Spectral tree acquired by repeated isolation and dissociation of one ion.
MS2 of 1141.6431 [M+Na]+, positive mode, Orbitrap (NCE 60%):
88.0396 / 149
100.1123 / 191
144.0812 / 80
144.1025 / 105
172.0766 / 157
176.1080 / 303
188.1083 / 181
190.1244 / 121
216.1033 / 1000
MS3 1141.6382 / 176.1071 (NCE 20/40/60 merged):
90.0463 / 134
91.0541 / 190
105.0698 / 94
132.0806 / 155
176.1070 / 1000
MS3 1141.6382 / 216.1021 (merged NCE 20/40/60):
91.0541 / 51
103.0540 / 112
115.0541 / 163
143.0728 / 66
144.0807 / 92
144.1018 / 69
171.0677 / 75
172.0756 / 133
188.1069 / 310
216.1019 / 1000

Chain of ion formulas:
C60H90N6NaO14+, minus C49H76N5NaO13 gives C11H14NO+
FORMULA	C60H90N6O14
CLASS	Organic acids and derivatives > Peptidomimetics > Depsipeptides
NAME	Emodepside
SMILES	CC(C)CC1C(=O)OC(Cc2ccc(N3CCOCC3)cc2)C(=O)N(C)C(CC(C)C)C(=O)OC(C)C(=O)N(C)C(CC(C)C)C(=O)OC(Cc2ccc(N3CCOCC3)cc2)C(=O)N(C)C(CC(C)C)C(=O)OC(C)C(=O)N1C
